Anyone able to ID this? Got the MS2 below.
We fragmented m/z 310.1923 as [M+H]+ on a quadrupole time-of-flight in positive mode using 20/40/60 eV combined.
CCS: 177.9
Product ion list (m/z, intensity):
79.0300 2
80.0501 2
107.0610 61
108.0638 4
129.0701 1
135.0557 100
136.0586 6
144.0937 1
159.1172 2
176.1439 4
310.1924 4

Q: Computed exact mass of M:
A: 309.1841
Q: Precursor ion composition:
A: C19H24N3O+
Q: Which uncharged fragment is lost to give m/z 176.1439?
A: C7H6N2O
Q: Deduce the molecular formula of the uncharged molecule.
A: C19H23N3O
Q: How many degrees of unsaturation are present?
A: 10
Q: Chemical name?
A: 1-[2-(3,4-dimethylphenyl)pyrrolidin-1-yl]-3-(pyrimidin-2-yl)propan-1-one
Q: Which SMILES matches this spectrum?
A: Cc1ccc(C2CCCN2C(=O)CCc2ncccn2)cc1C
